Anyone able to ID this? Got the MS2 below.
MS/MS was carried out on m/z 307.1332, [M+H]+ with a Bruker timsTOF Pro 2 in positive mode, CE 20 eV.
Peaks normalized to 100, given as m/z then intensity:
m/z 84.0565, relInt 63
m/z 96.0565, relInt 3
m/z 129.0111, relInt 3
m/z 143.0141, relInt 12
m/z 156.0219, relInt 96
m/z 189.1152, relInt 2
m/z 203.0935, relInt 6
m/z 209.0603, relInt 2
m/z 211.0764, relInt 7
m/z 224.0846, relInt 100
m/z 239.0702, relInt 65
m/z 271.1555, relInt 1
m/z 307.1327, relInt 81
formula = C15H19ClN4O
smiles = Cn1ncnc1CNc1cc(Cl)ccc1OCC1CCC1
